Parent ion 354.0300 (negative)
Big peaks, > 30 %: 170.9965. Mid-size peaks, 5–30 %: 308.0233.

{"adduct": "[M+HCOO]-", "neutral_mass": "309.0316", "candidate_formulas": "C13H9ClFN3O3 (+0.5 ppm), C14H7N5O2S (-0.8 ppm), C11H11ClF3N3S (+1.2 ppm), C6H15Cl2FN5O2P (-2.1 ppm), C11H8FN5O3S (-4.5 ppm); 36 CHNOPSFCl formulas within 5 ppm", "formula": "C13H9ClFN3O3", "fragments": "308.0233 C13H8ClFN3O3-, 170.9965 C6H4ClN2O2-", "smiles": "O=C(Nc1ccc(F)cc1)Nc1ccc(Cl)c([N+](=O)[O-])c1", "name": "DTHIB", "instrument": "Orbitrap ID-X", "collision_energy": "20% (normalized)"}
